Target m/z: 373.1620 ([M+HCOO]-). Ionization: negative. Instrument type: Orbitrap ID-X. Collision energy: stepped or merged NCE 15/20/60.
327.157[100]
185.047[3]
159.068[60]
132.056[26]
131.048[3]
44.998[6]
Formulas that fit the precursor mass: C15H30ClFO2S (-0.3 ppm), C13H24ClF3N4 (-1.1 ppm), C16H20N6O2 (-3.0 ppm); 23 CHNOPSFCl formulas within 5 ppm
What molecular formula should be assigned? C16H20N6O2
The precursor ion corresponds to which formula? C17H21N6O4-
Sum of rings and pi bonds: 10
Propose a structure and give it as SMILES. CN1CC(CCNC(=O)Nc2cnn(-c3ccncc3)c2)CC1=O
